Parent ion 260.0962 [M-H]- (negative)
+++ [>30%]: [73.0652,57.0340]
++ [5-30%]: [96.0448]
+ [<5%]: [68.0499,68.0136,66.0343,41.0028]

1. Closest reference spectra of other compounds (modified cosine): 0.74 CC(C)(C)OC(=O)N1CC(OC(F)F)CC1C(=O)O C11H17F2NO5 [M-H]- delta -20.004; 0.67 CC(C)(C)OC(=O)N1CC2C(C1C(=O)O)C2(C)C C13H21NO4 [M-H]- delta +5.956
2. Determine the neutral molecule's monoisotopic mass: 261.1035
3. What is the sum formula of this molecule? C11H19NO4S
4. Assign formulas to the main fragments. 96.0448 C5H6NO-; 73.0652 C4H9O-; 57.0340 C3H5O-
5. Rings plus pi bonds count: 3
6. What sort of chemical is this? Organic acids and derivatives / Carboxylic acids and derivatives
7. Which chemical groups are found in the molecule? carboxylic acid, carbamate, thioether
8. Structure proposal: CC(C)(C)OC(=O)N1CSC(C)(C)C1C(=O)O
9. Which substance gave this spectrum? (R)-3-(tert-Butoxycarbonyl)-5,5-dimethylthiazolidine-4-carboxylic acid
10. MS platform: Orbitrap ID-X
11. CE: NCE 60%
